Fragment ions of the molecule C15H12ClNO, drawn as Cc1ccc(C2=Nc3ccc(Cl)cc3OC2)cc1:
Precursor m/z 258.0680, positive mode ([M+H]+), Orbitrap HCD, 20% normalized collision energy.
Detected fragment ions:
258.0680;100 <C15H13ClNO+>
166.0054;16 <C8H5ClNO+>
223.0993;4 <C15H13NO+>
230.0732;2 <C14H13ClN+>
105.0699;2
